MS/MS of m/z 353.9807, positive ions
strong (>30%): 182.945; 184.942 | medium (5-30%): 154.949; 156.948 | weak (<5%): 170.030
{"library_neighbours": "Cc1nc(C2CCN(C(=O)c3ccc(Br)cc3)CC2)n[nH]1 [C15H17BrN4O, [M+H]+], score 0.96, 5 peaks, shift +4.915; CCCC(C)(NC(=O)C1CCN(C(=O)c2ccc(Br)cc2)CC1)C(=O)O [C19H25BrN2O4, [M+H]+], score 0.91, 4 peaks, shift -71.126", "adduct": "[M+H]+", "neutral_mass": "352.9721", "formula": "C14H12BrNO3S", "groups": "amide, sulfone, benzene ring, aryl bromide", "smiles": "CS(=O)(=O)c1cccc(NC(=O)c2ccccc2Br)c1", "instrument": "Bruker timsTOF Pro 2", "collision_energy": "40 eV", "ccs": "174.1"}
